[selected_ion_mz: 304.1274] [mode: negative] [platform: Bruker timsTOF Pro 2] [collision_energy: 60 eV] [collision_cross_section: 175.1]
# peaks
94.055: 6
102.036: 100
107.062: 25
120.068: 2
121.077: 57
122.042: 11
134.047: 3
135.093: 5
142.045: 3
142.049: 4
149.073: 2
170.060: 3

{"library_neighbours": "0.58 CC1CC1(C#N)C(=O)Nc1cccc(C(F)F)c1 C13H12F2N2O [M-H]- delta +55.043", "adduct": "[M-H]-", "formula": "C16H17F2N3O", "name": "N-[3-(difluoromethyl)phenyl]-3-methyl-5H,6H,7H,8H-imidazo[1,5-a]pyridine-6-carboxamide", "smiles": "c1(NC(=O)C2CCc3cnc(C)n3C2)cccc(C(F)F)c1"}
